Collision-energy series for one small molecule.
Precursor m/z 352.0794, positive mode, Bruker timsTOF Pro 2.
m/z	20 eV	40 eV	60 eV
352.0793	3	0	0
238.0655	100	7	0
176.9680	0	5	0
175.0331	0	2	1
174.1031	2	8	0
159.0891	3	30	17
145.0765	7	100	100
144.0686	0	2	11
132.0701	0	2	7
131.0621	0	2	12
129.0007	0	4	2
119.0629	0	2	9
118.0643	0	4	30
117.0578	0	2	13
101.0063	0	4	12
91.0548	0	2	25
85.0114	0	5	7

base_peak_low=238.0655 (C10H12N3O2S+); base_peak_high=145.0765 (C9H9N2+)
What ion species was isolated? [M+H]+
Major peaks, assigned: 238.0655 C10H12N3O2S+, 145.0765 C9H9N2+, 144.0686 C9H8N2+, 101.0063 C4H5OS+
Formula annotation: C15H17N3O3S2
Write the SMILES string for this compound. COc1ccsc1S(=O)(=O)NCCc1nn(C)c2ccccc12
Compound: 3-methoxy-N-[2-(1-methyl-1H-indazol-3-yl)ethyl]thiophene-2-sulfonamide
